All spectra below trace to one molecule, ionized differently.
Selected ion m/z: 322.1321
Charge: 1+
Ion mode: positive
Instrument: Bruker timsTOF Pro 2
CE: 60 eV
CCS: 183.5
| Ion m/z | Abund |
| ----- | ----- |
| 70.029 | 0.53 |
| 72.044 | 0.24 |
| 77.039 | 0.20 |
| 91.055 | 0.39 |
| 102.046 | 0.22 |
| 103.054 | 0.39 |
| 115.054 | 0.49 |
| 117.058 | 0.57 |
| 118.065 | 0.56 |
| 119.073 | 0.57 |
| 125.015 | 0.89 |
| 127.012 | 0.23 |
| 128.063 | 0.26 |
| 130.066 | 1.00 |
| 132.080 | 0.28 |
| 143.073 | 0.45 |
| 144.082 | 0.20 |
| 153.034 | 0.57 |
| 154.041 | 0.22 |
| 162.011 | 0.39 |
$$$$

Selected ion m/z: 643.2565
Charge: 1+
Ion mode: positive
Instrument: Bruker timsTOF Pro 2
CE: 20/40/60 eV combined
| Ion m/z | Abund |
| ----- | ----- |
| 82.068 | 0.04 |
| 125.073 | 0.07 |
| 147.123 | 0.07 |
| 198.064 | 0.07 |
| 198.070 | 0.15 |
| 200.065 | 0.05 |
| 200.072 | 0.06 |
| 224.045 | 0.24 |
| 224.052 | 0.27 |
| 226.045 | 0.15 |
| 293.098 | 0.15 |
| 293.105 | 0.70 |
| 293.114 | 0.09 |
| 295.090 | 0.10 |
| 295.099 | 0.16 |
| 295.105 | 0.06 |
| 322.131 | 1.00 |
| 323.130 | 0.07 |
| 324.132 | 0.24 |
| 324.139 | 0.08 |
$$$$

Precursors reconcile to 321.1248 from 322.1321 as [M+H]+, 321.1246 from 643.2565 as [2M+H]+.
formula: C16H20ClN3O2
fragments: from the [2M+H]+ precursor, 322.131 C16H21ClN3O2+, 293.105 C15H18ClN2O2+, 198.070 C10H13ClNO+, 125.073 C6H9N2O+
smiles: O=C(NC1C2CNCC21)N1CCOC(c2ccc(Cl)cc2)C1
name: (2S)-N-[(1R,5S,6R)-3-azabicyclo[3.1.0]hexan-6-yl]-2-(4-chlorophenyl)morpholine-4-carboxamide
